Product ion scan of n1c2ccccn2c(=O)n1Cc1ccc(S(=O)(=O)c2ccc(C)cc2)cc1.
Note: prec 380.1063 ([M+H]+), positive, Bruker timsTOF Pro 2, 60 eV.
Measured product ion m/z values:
DOMINANT: 91.055,111.027,139.022 | INTERMEDIATE: 77.039,181.077 | MINOR: 122.019,182.083,183.092
CCS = 198.6
